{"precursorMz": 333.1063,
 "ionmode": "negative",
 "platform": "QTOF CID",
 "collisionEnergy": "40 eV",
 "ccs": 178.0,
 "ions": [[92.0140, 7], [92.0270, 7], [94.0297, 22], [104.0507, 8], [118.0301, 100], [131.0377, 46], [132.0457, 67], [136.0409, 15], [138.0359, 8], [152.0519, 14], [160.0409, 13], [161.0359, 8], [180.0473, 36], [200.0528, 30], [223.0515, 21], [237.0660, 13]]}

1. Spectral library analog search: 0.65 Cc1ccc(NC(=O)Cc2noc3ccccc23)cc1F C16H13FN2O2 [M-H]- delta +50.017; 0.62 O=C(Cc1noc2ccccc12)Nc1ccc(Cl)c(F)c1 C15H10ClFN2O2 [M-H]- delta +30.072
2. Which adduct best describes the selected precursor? [M-H]-
3. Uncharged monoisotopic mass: 334.1129
4. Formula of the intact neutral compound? C17H16F2N2O3
5. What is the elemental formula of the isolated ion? C17H15F2N2O3-
6. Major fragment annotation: 223.0515 C13H7N2O2-; 132.0457 C8H6NO-; 131.0377 C8H5NO-; 118.0301 C7H4NO-; 94.0297 C5H4NO-
7. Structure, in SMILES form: O=C(NC1(c2ccccc2)COC1)c1cccc(OCC(F)F)n1
8. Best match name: 6-(2,2-difluoroethoxy)-N-(3-phenyloxetan-3-yl)pyridine-2-carboxamide
